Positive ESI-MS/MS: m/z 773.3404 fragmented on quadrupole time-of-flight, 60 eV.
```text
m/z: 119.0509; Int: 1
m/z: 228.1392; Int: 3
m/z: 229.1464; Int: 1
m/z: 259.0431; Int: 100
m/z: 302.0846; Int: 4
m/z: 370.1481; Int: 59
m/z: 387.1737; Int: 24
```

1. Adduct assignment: [2M+H]+
2. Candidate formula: C21H26N2O3S
3. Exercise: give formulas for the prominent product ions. 387.1737 C21H27N2O3S+; 370.1481 C21H24NO3S+; 302.0846 C16H16NO3S+; 259.0431 C14H11O3S+
4. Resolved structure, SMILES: CC(N)C1CCCN(C(=O)c2cccc(CS(=O)(=O)c3ccccc3)c2)C1
